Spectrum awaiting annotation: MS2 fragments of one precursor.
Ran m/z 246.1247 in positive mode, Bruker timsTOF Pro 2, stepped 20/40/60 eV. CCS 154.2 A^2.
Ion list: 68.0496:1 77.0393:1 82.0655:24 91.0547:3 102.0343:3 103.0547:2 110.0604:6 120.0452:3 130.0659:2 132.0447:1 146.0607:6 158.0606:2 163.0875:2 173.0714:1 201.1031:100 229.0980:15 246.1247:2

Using [M+H]+, the arithmetic 246.1247 - 1.0073 gives 245.1174 Da for M.
The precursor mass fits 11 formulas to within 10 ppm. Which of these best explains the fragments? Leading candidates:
C10H16FN3O3 -0.6 ppm, 20%
C11H20NO3P -2.7 ppm, 20%
C5H17ClFN7O +2.9 ppm, 74%
C13H15N3O2 +4.1 ppm, 100%
C8H16ClN7 +7.6 ppm, 32%
Top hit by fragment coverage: C13H15N3O2 [+4.1 ppm, RDBE 8]
Going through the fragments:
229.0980 C13H13N2O2+, loss of ammonia (H3N)
201.1031 C12H13N2O+, loss of formamide (or NH3 + CO) (CH3NO)
146.0607 C9H8NO+, loss of C4H8N2O
120.0452 C7H6NO+, loss of C6H10N2O
110.0604 C6H8NO+, loss of C7H8N2O
82.0655 C5H8N+, loss of C8H8N2O2
Substructures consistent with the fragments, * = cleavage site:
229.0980 *C(=O)C1(NCCOc2ccccc2C#N)CC1
201.1031 *C1(NCCOc2ccccc2C#N)CC1
146.0607 *CCOc1ccccc1C#N
120.0452 *Oc1ccccc1C#N
What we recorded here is 1-{[2-(2-cyanophenoxy)ethyl]amino}cyclopropane-1-carboxamide, with formula C13H15N3O2 and SMILES N#Cc1ccccc1OCCNC1(C(N)=O)CC1.
